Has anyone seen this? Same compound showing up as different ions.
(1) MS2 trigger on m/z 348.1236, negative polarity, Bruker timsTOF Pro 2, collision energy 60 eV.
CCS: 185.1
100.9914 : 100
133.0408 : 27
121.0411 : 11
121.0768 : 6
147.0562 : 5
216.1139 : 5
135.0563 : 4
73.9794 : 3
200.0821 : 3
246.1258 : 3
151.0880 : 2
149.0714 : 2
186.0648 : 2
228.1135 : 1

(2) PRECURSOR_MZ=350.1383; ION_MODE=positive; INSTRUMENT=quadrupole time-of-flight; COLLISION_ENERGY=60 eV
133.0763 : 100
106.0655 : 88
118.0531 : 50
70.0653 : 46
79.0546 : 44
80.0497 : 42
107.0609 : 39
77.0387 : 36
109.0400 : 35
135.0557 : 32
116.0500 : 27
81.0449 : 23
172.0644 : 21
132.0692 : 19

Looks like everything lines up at 349.1309 from 348.1236 as [M-H]-; 349.1310 from 350.1383 as [M+H]+ neutral.
FORMULA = C16H20ClN5O2
FRAGMENTS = from the [M-H]- precursor, 147.0562 C8H7N2O-; 133.0408 C7H5N2O-; 121.0768 C7H9N2-; 121.0411 C6H5N2O-; 100.9914 C3H2ClN2-
SMILES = O=C(c1c[nH]nc1C1CCOCC1)N1CCC(n2cc(Cl)cn2)C1
